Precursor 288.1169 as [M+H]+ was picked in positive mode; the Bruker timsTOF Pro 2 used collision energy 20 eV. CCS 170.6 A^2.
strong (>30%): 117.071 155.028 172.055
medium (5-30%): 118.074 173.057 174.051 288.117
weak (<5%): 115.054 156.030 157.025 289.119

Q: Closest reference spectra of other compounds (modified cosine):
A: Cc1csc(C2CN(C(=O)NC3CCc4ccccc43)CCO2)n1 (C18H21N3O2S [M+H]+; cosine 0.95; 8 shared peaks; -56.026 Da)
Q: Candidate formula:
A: C15H17N3OS
Q: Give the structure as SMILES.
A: CNc1snc(C)c1C(=O)NC1CCc2ccccc21
